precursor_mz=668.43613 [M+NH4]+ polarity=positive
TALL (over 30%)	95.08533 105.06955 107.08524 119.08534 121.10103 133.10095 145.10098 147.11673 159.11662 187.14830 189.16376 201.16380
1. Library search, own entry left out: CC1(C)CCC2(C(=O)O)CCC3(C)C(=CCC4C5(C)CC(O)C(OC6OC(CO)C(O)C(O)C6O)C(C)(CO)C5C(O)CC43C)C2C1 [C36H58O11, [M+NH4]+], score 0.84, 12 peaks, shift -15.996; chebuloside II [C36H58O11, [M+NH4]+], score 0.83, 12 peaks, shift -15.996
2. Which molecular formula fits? C36H58O10
3. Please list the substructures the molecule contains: ester, alcohol, glycoside
4. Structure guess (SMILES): CC1CCC2(C(=O)OC3OC(CO)C(O)C(O)C3O)CCC3(C)C(=CCC4C5(C)CC(O)C(O)C(C)(C)C5CCC43C)C2C1(C)O
5. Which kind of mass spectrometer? Orbitrap ID-X
6. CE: NCE 60
